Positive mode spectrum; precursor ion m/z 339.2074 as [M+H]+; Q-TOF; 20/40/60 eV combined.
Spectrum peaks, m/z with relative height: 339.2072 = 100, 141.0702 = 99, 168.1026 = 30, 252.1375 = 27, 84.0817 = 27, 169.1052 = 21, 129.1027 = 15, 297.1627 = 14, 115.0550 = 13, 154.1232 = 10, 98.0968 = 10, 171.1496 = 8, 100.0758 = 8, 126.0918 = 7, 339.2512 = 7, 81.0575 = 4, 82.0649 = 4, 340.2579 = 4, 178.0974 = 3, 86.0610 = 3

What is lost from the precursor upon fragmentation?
C4H9NO (morpholine) to 252.1375
What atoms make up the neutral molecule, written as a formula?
C21H26N2O2
Which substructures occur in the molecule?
amide, tertiary amine, benzene ring, morpholine, pyrrolidine
In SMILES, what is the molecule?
CC1CN(C(=O)Cc2cccc3ccccc23)CC1N1CCOCC1
